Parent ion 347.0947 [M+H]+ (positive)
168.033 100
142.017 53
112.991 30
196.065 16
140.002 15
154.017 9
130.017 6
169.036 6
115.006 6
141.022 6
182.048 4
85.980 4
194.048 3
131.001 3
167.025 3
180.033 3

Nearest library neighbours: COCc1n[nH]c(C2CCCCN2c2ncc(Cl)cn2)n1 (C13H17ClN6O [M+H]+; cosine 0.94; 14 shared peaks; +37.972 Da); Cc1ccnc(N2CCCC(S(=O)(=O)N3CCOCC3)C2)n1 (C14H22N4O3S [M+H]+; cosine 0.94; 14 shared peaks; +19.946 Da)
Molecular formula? C13H19ClN4O3S
Determine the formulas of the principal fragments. 196.065 C9H11ClN3+, 168.033 C7H7ClN3+, 142.017 C5H5ClN3+, 140.002 C5H3ClN3+, 112.991 C4H2ClN2+
Structure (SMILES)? O=S(=O)(C1CCCN(c2ncc(Cl)cn2)C1)N1CCOCC1
Instrument: Bruker timsTOF Pro 2
Collision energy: 60 eV
CCS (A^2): 172.2
